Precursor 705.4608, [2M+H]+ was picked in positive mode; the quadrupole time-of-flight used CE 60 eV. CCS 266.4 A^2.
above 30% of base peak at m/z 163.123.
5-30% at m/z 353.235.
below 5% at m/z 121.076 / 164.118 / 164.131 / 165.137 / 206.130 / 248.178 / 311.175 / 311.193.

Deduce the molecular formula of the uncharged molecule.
C21H28N4O
Formula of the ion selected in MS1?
C42H57N8O2+
Annotated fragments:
353.235 C21H29N4O+, 163.123 C10H15N2+, 121.076 C7H9N2+
functional_groups:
lactam, tertiary amine, benzene ring, pyridine
Annotated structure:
CC(C)N(C)c1ccc(CN2CCNC(=O)CC2c2ccccc2)cn1
